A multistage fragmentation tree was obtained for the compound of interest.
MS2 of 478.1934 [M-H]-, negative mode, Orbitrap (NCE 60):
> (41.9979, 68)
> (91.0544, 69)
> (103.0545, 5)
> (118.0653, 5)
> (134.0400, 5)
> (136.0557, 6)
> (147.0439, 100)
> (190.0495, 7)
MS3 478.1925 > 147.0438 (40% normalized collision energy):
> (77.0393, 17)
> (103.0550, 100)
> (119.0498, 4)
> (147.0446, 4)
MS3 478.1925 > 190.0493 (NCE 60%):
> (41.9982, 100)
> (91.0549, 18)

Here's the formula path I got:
C27H26F2N3O3- -(C20H21F2O2)-> C7H5N3O-
1. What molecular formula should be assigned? C27H27F2N3O3
2. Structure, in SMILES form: O=C(O)C(Cc1ccccc1)NC(=O)N1CCN(C(c2ccc(F)cc2)c2ccc(F)cc2)CC1
